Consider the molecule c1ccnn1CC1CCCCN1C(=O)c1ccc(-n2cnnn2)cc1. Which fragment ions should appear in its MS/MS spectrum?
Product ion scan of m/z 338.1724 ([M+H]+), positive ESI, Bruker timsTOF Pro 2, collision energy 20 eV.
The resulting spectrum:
'98.0973': 0.028
'145.0405': 0.203
'166.1347': 0.116
'242.1294': 1.000
Ion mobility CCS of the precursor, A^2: 186.0
